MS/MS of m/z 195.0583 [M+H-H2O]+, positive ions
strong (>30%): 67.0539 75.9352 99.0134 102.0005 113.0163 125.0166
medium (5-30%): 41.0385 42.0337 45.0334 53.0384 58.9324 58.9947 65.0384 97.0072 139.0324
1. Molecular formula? C9H12N2O2S
2. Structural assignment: O=C(O)C1CCCN(c2nccs2)C1
3. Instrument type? Orbitrap ID-X
4. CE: NCE 60
